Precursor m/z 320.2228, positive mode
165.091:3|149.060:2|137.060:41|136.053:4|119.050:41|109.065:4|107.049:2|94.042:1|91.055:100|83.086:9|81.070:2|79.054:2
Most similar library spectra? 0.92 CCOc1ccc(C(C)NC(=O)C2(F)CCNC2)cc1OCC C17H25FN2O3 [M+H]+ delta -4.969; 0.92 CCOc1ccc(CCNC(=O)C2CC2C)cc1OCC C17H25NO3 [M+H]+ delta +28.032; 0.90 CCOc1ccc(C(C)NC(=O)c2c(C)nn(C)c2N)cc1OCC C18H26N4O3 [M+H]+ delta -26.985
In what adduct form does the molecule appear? [M+H]+
Which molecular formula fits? C19H29NO3
Anything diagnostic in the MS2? 91.055 = benzyl/tropylium
Assigned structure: c1(CCNC(=O)C2CCCCC2)ccc(OCC)c(OCC)c1
MS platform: Bruker timsTOF Pro 2
Which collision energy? 60 eV
CCS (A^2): 181.6
